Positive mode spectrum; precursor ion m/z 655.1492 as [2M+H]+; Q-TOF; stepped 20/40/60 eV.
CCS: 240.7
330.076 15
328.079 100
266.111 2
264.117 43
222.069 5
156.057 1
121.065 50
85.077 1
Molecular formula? C13H17N3O3S2
Write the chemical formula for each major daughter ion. 121.065 C8H9O+
Structure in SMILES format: CCCNc1nnc(S(=O)(=O)Cc2cccc(OC)c2)s1
